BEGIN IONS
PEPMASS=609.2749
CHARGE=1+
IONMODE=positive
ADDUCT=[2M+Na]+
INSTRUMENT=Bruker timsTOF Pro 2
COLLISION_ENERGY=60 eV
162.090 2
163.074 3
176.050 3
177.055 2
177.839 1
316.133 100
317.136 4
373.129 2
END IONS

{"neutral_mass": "293.1427", "formula": "C16H20FNO3", "rdbe": "7", "smiles": "O=C(Cc1ccc(F)cc1)NC1CCCCCC1C(=O)O"}
